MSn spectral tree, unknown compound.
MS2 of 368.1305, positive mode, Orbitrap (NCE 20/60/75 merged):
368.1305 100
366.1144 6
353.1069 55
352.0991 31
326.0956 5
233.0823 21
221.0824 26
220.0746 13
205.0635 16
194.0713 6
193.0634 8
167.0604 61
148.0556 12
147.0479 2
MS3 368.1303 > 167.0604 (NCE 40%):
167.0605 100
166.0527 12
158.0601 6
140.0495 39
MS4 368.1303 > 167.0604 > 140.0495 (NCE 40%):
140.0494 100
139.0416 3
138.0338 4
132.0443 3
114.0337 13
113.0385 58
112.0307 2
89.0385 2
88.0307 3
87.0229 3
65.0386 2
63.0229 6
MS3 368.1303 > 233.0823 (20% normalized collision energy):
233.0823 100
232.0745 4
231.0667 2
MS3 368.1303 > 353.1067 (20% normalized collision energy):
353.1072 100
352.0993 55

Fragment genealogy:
C22H15FN5+ -(CH3)-> C21H12FN5+
Question: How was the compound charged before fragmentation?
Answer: [M+H]+
Question: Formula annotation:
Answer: C22H14FN5
Question: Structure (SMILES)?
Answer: Cc1[nH]c2ccc(F)cc2c1-c1nc2c3cccnc3c3ncccc3c2[nH]1
